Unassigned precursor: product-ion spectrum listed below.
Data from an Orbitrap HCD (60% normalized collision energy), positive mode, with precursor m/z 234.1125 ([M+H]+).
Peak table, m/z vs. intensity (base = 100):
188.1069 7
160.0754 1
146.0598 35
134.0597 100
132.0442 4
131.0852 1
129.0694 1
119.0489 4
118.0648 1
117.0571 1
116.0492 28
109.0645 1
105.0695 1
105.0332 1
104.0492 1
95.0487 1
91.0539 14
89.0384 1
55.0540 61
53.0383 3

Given [M+H]+, one obtains M = 234.1125 - 1.0073 = 233.1052 Da.
A 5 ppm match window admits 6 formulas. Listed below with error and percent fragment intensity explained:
C13H15NO3 +0.1 ppm, 100%
C11H17F2NS +1.1 ppm, 29%
C8H16ClN5O +3.8 ppm, 25%
C7H16N5O2P +4.6 ppm, 85%
C10H16FNO4 -4.8 ppm, 25%
Highest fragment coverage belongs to C13H15NO3, which deviates by +0.1 ppm and has RDBE 7.
Peak-by-peak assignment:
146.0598 C9H8NO+, loss of C4H8O2
134.0597 C8H8NO+, loss of C5H8O2
116.0492 C8H6N+, loss of C5H10O3
91.0539 C7H7+, loss of C6H9NO3; benzyl/tropylium
55.0540 C4H7+, loss of C9H9NO3
Explained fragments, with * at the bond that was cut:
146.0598 *C(*)N1Cc2ccccc2C1=O
134.0597 *N1Cc2ccccc2C1=O
91.0539 *Cc1ccccc1*
55.0540 *C(*)C(C)C
Assign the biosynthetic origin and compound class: Alkaloids / Pseudoalkaloids / Isoindole alkaloids
Literature-reported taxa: Hericium erinaceus
The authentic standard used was (2R)-3-methyl-2-(1-oxo-2,3-dihydro-1H-isoindol-2-yl)butanoic acid, C13H15NO3, SMILES CC(C)C(C(=O)O)N1Cc2ccccc2C1=O.
